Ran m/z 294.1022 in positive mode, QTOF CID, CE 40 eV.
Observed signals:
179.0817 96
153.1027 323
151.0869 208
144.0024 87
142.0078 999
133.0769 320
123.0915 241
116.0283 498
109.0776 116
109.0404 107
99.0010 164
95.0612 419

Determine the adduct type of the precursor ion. [M+H]+
Top-ranked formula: C12H15N5O2S
Elucidated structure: c1(C2OCCC2C(=O)Nc2nnc(C)s2)cnn(C)c1
